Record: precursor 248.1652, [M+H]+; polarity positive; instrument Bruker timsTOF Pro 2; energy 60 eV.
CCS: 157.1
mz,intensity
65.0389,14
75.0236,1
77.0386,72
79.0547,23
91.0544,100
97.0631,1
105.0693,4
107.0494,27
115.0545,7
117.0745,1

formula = C15H21NO2
smiles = CCOc1ccccc1CNC(=O)C1CC1(C)C
